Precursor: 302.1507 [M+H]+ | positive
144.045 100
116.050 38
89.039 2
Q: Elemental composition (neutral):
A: C16H19N3O3
Q: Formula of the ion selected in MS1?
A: C16H20N3O3+
Q: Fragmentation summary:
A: 144.045 C9H6NO+, 116.050 C8H6N+
Q: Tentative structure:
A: O=C(NCCC(=O)N1CCOCC1)c1cccc2[nH]ccc12
Q: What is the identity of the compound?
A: N-[3-(morpholin-4-yl)-3-oxopropyl]-1H-indole-4-carboxamide
Q: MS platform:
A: Bruker timsTOF Pro 2
Q: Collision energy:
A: 40 eV
Q: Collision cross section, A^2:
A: 173.3
